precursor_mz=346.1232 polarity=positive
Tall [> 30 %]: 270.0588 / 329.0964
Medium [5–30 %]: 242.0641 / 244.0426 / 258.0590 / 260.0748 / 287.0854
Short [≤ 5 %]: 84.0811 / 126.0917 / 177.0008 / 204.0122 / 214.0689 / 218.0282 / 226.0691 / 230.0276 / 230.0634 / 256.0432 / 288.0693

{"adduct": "[M+H]+", "candidate_formulas": "C25H15NO (+1.6 ppm), C17H19N3O3S (+3.5 ppm), C9H24ClN7OS2 (-3.8 ppm); 70 CHNOPSFCl formulas within 10 ppm", "formula": "C17H19N3O3S", "fragments": "329.0964 C17H17N2O3S+, 287.0854 C15H15N2O2S+, 270.0588 C15H12NO2S+, 258.0590 C14H12NO2S+, 242.0641 C14H12NOS+", "smiles": "CC(=O)N1CCCC(c2nc(-c3ccc(O)c(C(N)=O)c3)cs2)C1", "instrument": "Bruker timsTOF Pro 2", "collision_energy": "40 eV"}
